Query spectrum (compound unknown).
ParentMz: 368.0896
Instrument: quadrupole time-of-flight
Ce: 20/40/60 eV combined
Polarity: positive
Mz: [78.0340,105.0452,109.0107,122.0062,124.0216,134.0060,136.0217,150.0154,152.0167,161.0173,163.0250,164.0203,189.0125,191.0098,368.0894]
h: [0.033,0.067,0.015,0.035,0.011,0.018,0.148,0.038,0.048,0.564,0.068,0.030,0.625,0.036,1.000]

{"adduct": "[M+H]+", "formula": "C19H17N3OS2", "name": "3-methyl-5-[2-(pyridin-2-yl)-1,3-thiazole-5-carbonyl]-2,3,4,5-tetrahydro-1,5-benzothiazepine", "smiles": "CC1CSc2ccccc2N(C(=O)c2cnc(-c3ccccn3)s2)C1"}
